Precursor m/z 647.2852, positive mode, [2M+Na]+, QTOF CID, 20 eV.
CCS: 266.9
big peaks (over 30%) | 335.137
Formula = C18H20N2O3
Precursor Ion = C36H40N4NaO6+
Fragments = 335.137 C18H20N2NaO3+
